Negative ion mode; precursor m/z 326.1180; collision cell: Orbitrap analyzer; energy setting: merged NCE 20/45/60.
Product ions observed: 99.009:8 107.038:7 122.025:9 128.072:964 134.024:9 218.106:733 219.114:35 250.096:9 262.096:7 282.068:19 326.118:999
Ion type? [M-H]-. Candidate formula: C14H21N3O4S. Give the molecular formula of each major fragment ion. 219.114 C12H15N2O2-, 218.106 C12H14N2O2-, 128.072 C6H10NO2-. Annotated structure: CN(C)S(=O)(=O)Nc1cccc(OC(=O)N2CCCCC2)c1.
